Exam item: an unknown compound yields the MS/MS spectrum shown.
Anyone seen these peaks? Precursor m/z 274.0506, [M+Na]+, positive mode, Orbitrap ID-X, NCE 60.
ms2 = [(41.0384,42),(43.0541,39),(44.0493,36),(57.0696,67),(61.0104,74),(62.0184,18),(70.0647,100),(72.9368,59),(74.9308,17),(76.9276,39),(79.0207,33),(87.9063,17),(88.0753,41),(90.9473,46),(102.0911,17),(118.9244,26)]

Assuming [M+Na]+, subtracting the adduct gives 274.0506 - 22.9892 = 251.0614 Da for the neutral.
At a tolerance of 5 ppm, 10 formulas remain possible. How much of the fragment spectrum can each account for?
C12H13NO3S -0.9 ppm, 70%
C7H14ClN5OS +2.5 ppm, 70%
C6H14N5O2PS +3.2 ppm, 70%
C7H13F4NO2S +4.2 ppm, 70%
Equal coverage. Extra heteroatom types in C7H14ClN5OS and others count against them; C12H13NO3S stands (-0.9 ppm, RDBE 7).
Fragment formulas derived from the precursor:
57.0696 C4H9+, loss of C8H4NNaO3S; butyl cation
43.0541 C3H7+, loss of C9H6NNaO3S
41.0384 C3H5+, loss of C9H8NNaO3S
Matched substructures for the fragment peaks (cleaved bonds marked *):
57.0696 *C(*)C(C)C
So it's CC(C)C(C(=O)O)n1sc2ccccc2c1=O, which fits C12H13NO3S.
